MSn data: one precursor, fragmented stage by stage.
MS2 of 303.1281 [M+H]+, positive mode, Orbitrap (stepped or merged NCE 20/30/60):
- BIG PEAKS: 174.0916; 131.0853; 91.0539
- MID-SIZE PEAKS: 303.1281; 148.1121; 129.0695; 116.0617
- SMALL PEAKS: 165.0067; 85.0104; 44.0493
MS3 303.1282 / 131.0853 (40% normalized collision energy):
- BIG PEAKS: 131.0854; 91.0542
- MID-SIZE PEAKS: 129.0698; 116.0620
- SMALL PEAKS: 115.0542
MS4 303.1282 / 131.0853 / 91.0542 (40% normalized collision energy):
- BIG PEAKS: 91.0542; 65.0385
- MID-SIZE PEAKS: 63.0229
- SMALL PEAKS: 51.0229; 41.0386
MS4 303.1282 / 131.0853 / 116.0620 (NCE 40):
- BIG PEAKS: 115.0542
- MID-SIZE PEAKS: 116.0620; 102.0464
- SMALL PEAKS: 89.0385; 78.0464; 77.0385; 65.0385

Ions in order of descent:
C15H19N4OS+, minus C5H8N4OS gives C10H11+, minus C3H4 gives C7H7+
C15H19N4OS+, minus C5H8N4OS gives C10H11+, minus CH3 gives C9H8+
- What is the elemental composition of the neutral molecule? C15H18N4OS
- Proposed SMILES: CC(NC(=O)N1Cc2ccccc2CC1C)c1csnn1
